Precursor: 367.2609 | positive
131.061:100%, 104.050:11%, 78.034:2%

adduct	[M+H]+
formula	C21H30N6
fragments	131.061 C8H7N2+; 104.050 C7H6N+
smiles	CCN1CCCC(CN(C)Cc2cnn3ccccc23)C1c1cnn(C)c1
instrument	Bruker timsTOF Pro 2
collision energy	stepped 20/40/60 eV
ccs	185.0
